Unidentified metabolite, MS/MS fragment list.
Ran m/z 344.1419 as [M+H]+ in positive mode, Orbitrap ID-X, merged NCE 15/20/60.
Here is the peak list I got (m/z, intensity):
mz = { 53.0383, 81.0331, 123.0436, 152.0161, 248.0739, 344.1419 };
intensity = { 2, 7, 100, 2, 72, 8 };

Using [M+H]+, the arithmetic 344.1419 - 1.0073 gives 343.1346 Da for M.
Formula: C18H21N3O2S, -2.4 ppm, RDBE 10 (one of 31 candidates at 5 ppm).
Explaining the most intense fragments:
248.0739 C13H14NO2S+, loss of C5H8N2
123.0436 C7H7O2+, loss of C11H15N3S
81.0331 C5H5O+, loss of C13H17N3OS
Possible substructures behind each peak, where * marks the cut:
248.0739 *C(CNC(=O)c1cc(C)oc1C)c1cccs1
123.0436 *C(=O)c1cc(C)oc1C
Confirmed: Cc1cc(C)n(C(CNC(=O)c2cc(C)oc2C)c2cccs2)n1 (C18H21N3O2S).
